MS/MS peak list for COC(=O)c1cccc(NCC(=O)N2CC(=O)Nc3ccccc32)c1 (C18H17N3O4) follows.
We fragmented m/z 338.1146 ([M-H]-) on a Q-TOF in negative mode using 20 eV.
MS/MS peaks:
133.041(100.0)  145.040(2.1)  147.056(32.3)  150.056(28.5)  159.057(9.4)  187.051(37.0)  190.051(9.8)  338.116(65.7)
Collision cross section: 185.3
